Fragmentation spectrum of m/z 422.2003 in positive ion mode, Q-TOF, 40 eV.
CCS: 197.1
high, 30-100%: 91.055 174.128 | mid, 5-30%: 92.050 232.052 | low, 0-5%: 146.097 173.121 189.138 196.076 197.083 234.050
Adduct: [M+H]+
Formula: C25H28ClN3O
Smiles: Clc1ccc(OCc2cccnc2)c(CNC2CCN(Cc3ccccc3)CC2)c1
Name: 1-benzyl-N-({5-chloro-2-[(pyridin-3-yl)methoxy]phenyl}methyl)piperidin-4-amine
